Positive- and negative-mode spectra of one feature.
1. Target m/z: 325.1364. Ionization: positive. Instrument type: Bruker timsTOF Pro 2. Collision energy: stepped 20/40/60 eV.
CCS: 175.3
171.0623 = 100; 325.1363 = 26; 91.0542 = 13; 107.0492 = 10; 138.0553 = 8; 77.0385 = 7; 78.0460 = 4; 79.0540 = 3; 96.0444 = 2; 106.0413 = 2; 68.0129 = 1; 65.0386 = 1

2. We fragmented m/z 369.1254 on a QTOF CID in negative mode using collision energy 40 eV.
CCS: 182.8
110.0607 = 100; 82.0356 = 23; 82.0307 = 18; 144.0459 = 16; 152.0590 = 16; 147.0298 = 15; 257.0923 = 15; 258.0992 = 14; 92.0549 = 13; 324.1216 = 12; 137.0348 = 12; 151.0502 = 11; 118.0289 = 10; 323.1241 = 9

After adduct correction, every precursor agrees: 324.1291 from 325.1364 as [M+H]+, 324.1272 from 369.1254 as [M+HCOO]-.
FORMULA	C16H18F2N2O3
FRAGMENTS	from the [M+H]+ precursor, 171.0623 C9H9F2O+; 138.0553 C7H8NO2+; 107.0492 C7H7O+; 91.0542 C7H7+; 77.0385 C6H5+
NAME	N-{[3-(2,2-difluoroethoxy)phenyl]methyl}-3-ethyl-5-methyl-1,2-oxazole-4-carboxamide
SMILES	CCc1noc(C)c1C(=O)NCc1cccc(OCC(F)F)c1
